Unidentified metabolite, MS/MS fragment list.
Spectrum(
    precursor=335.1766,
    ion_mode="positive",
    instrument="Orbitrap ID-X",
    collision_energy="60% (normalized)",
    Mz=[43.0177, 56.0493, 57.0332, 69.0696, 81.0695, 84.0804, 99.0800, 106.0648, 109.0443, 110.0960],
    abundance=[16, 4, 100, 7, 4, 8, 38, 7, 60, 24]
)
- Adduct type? [M+H]+
- Composition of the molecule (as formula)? C18H23FN2O3
- Elucidated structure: CC1(C(=O)NC2CCN(Cc3ccc(F)cc3)C2=O)CCCOC1
